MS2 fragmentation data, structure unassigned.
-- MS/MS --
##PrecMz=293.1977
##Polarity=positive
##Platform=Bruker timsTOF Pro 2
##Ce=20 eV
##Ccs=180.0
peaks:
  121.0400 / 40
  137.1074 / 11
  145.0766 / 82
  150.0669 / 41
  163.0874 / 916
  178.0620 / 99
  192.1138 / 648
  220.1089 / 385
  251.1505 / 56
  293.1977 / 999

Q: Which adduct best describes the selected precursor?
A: [M+H]+
Q: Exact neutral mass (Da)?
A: 292.1899
Q: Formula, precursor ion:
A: C15H25N4O2+
Q: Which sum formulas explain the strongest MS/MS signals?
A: 251.1505 C12H19N4O2+, 220.1089 C11H14N3O2+, 192.1138 C10H14N3O+, 178.0620 C8H8N3O2+, 163.0874 C9H11N2O+, 150.0669 C7H8N3O+, 145.0766 C9H9N2+, 121.0400 C6H5N2O+
Q: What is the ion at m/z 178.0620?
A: C8H8N3O2+
Q: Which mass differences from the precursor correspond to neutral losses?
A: C3H6 (propene) to 251.1505
Q: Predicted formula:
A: C15H24N4O2
Q: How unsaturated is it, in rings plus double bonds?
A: 6
Q: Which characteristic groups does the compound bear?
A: amide; aniline nitrogen; pyridine
Q: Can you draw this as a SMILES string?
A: CC(C)CNC(=O)CNC(=O)c1cccnc1NC(C)C
Q: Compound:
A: N-(2-methylpropyl)-2-({2-[(propan-2-yl)amino]pyridin-3-yl}formamido)acetamide
